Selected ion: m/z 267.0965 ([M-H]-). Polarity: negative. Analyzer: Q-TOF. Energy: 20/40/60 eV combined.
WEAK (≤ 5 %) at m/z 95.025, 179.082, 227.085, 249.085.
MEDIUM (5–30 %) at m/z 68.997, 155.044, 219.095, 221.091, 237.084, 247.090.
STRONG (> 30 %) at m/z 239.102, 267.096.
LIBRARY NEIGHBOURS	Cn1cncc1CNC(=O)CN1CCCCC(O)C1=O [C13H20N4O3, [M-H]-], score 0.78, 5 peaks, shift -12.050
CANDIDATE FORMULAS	C10H15F3N2O3 (+1.1 ppm), C13H14F2N2O2 (+5.4 ppm), C8H15ClF2N6 (+8.6 ppm), C11H22FO2PS (-9.1 ppm); 23 CHNOPSFCl formulas within 10 ppm
FORMULA	C10H15F3N2O3
PRECURSOR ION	C10H14F3N2O3-
FRAGMENTS	247.090 C10H13F2N2O3-, 239.102 C9H14F3N2O2-, 221.091 C9H12F3N2O-, 219.095 C9H13F2N2O2-, 68.997 CF3-
RDBE	3
SMILES	O=C(CN1CCCCC(O)C1=O)NCC(F)(F)F
